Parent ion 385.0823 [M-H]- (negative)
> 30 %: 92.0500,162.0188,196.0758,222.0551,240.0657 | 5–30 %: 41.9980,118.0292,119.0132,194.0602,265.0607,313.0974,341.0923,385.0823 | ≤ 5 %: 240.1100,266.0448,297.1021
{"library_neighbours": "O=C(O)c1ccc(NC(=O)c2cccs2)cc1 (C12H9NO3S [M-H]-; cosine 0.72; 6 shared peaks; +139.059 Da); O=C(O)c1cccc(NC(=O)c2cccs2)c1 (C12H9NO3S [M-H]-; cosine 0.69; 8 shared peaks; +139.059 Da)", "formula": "C22H14N2O5", "diagnostic_ions": "41.9980 = cyanate", "groups": "carboxylic acid, amide, imide, benzene ring", "smiles": "c1(N2C(=O)c3ccc(C(=O)Nc4cccc(C(=O)O)c4)cc3C2=O)ccccc1", "instrument": "Orbitrap ID-X", "collision_energy": "NCE 45%"}
